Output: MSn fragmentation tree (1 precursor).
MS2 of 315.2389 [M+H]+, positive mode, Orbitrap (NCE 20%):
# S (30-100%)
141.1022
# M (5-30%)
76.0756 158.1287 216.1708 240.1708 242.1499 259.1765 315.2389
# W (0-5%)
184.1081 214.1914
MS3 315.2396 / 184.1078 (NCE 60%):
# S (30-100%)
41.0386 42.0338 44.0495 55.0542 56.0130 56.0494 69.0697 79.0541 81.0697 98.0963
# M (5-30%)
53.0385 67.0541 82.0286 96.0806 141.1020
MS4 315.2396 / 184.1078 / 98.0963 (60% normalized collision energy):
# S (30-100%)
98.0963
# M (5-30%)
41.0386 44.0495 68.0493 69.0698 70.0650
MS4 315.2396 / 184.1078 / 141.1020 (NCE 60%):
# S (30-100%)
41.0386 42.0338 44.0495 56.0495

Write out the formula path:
C15H31N4O3+, minus C7H17NO gives C8H14N3O2+, minus C2H2N2O2 gives C6H12N+
C15H31N4O3+, minus C7H17NO gives C8H14N3O2+, minus CHNO gives C7H13N2O+
{"formula": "C15H30N4O3", "smiles": "N1(C(=O)NC(C)(C)C)CCC(CNC(=O)NCCOC)CC1"}
